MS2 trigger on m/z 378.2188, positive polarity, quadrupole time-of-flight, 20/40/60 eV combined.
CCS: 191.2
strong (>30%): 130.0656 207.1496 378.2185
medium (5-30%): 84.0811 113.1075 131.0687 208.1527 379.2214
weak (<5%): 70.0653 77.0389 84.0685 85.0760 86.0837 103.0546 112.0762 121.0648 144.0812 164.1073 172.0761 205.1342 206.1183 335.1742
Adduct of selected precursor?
[M+H]+
Anyone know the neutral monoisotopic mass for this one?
377.2103
Composition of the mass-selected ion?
C23H28N3O2+
Interpreted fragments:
207.1496 C12H19N2O+; 164.1073 C10H14NO+; 130.0656 C9H8N+; 113.1075 C6H13N2+; 84.0811 C5H10N+
Write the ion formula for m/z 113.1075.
C6H13N2+
If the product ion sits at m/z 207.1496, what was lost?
C11H9NO
Key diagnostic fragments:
130.0656 = indolylmethyl (quinolinium); 77.0389 = phenyl
Which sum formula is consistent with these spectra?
C23H27N3O2
Rings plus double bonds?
12
What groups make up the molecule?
amide, tertiary amine, benzene ring, indole, piperazine
Predicted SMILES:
O=C(CCc1c[nH]c2ccccc12)N1CCN(CCOc2ccccc2)CC1
